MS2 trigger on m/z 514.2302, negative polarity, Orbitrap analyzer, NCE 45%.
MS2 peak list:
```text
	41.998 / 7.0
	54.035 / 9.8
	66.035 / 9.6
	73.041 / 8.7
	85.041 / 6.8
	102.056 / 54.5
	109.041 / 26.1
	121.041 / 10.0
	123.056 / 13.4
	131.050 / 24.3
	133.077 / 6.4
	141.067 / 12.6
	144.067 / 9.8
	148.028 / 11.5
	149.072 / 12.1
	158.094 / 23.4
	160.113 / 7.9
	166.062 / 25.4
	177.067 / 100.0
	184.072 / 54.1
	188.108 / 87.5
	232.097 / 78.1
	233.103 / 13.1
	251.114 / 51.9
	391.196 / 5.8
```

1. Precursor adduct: [M-H]-
2. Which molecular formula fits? C25H33N5O7
3. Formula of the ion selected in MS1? C25H32N5O7-
4. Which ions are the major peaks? 232.097 C13H14NO3-, 188.108 C12H14NO-, 184.072 C7H10N3O3-, 177.067 C9H9N2O2-, 102.056 C4H8NO2-
5. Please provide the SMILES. C(=O)(CC(NC(=O)C(CO)NC(=O)C(CC)NC(=O)c1ccc[nH]1)c1ccccc1)NC(CC)C(=O)O
6. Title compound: Asterinin D
